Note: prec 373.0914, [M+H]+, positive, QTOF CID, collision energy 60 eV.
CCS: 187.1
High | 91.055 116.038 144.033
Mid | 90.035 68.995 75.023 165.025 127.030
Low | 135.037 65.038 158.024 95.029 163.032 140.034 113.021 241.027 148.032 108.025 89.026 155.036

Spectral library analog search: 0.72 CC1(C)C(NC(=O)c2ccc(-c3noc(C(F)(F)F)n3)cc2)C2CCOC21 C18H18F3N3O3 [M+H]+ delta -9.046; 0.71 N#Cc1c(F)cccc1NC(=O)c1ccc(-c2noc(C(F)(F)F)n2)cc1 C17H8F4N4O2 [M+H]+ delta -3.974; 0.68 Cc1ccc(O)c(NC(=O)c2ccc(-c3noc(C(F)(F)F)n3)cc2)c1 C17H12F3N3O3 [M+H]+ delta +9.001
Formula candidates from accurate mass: C18H11F3N4O2 (+1.9 ppm), C13H17F4N2O4P (-5.6 ppm), C23H16O3S (+5.7 ppm), C10H13ClN10O4 (+8.5 ppm), C9H15ClF2N8O4 (-8.5 ppm); 159 CHNOPSFCl formulas within 10 ppm
Formula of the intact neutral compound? C18H11F3N4O2
Annotate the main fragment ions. 91.055 C7H7+, 75.023 C6H3+, 68.995 CF3+
Fingerprint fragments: 91.055 = benzyl/tropylium
Can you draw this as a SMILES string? c1ccccc1Cc1noc(-c2ccc(-c3noc(C(F)(F)F)n3)cc2)n1
Annotated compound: 3-[4-(3-benzyl-1,2,4-oxadiazol-5-yl)phenyl]-5-(trifluoromethyl)-1,2,4-oxadiazole
